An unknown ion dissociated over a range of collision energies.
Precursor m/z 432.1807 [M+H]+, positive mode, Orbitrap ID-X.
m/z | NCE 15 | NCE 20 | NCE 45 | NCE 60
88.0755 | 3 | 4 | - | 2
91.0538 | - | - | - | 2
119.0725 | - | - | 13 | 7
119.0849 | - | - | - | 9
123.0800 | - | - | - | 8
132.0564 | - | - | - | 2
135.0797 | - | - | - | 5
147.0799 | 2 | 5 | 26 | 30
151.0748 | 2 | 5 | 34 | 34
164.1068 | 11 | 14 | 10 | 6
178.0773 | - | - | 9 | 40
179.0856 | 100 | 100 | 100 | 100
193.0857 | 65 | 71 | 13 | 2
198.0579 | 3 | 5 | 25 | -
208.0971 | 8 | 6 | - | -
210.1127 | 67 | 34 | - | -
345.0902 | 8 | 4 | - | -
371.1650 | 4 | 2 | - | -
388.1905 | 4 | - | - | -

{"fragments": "210.1127 C11H16NO3+; 193.0857 C11H13O3+; 179.0856 C14H11+; 178.0773 C14H10+; 164.1068 C10H14NO+; 151.0748 C9H11O2+; 147.0799 C10H11O+; 119.0725 C8H9N+", "formula": "C26H25NO5", "class": "Organic acids and derivatives / Carboxylic acids and derivatives", "smiles": "Cc1cc(O)cc(C)c1CC(NC(=O)OCC1c2ccccc2-c2ccccc21)C(=O)O", "name": "Fmoc-D-2,6-Dimethyltyrosine"}
